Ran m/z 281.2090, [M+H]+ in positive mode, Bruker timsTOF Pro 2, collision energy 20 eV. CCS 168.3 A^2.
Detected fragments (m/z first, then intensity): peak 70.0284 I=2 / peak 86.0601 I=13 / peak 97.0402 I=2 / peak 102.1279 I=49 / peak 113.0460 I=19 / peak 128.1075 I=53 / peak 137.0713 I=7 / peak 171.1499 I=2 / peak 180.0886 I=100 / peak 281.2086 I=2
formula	C13H24N6O
fragments	180.0886 C7H10N5O+, 128.1075 C7H14NO+, 102.1279 C6H16N+, 86.0601 C4H8NO+
rdbe	5
smiles	CCCN(CCC)C(=O)NC(C)c1nnnn1C1CC1
